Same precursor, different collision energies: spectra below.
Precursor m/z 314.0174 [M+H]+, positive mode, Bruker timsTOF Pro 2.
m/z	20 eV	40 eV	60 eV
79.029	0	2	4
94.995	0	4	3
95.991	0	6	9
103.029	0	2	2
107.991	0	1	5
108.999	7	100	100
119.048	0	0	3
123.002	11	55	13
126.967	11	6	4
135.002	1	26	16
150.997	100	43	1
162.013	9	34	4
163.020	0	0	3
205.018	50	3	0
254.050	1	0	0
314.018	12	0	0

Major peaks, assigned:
162.013 C7H4N3S+, 150.997 C6H3N2OS+, 135.002 C6H3N2S+, 123.002 C5H3N2S+
Chemical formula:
C13H7N5OS2
Suggested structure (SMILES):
c1csc(-c2nnc(Sc3ccc4nccnc4n3)o2)c1
